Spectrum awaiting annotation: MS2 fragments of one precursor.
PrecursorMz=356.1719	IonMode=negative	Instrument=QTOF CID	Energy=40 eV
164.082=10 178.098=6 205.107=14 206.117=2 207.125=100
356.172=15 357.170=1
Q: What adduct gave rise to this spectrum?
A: [M-H]-
Q: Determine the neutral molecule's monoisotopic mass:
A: 357.1801
Q: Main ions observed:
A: 207.125 C10H15N4O-; 178.098 C9H12N3O-; 164.082 C8H10N3O-
Q: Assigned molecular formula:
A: C18H23N5O3
Q: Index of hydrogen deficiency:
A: 10
Q: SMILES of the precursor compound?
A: Cc1oc(C2CC2)nc1C(=O)N1CCC(c2cc(O)nc(N(C)C)n2)C1
Q: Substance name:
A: 6-[1-(2-cyclopropyl-5-methyl-1,3-oxazole-4-carbonyl)pyrrolidin-3-yl]-2-(dimethylamino)pyrimidin-4-ol
